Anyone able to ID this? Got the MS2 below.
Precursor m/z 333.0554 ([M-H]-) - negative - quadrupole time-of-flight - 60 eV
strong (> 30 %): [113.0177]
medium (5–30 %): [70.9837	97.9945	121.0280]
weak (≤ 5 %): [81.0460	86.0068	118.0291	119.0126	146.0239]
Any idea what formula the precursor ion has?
C15H13N2O5S-
Key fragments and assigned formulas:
146.0239 C8H4NO2-, 121.0280 C7H5O2-, 119.0126 C7H3O2-, 118.0291 C7H4NO-, 113.0177 C4H5N2S-
Peak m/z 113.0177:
C4H5N2S-
What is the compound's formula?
C15H14N2O5S
Structural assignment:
O=C(Cc1ccc2c(c1)OCCO2)NCc1nc(C(=O)O)cs1
